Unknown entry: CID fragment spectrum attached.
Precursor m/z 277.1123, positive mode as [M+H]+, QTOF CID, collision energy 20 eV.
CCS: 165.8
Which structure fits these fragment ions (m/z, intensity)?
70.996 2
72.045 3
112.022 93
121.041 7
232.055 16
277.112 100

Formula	C13H16N4OS
Smiles	Cc1nc(CNc2ccc(C(=O)N(C)C)cn2)cs1
